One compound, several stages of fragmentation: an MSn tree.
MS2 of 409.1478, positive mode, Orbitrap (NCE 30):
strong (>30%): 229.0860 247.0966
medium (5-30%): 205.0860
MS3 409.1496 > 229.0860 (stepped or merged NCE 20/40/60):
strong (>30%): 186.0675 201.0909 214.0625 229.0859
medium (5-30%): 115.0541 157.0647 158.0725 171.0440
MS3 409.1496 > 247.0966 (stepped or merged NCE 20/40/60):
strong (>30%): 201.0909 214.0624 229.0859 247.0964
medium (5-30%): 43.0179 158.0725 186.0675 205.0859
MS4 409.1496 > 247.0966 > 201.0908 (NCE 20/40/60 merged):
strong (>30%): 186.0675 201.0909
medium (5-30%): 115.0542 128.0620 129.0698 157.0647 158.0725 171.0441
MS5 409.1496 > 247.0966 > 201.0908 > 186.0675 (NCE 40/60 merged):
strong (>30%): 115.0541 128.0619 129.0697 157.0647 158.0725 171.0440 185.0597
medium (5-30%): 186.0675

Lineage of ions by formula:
C20H25O9+ -(C6H12O6)-> C14H13O3+
C20H25O9+ -(C6H10O5)-> C14H15O4+ -(CH2O2)-> C13H13O2+ -(CH3)-> C12H10O2+
What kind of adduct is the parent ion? [M+H]+. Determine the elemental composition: C20H24O9. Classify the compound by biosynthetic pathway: Polyketides; Naphthalenes. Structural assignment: COc1cc(OC2OC(CO)C(O)C(O)C2O)cc2cc(C)c(C(C)=O)c(O)c12. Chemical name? Tinnevellin glucoside. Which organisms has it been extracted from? Senna alexandrina.
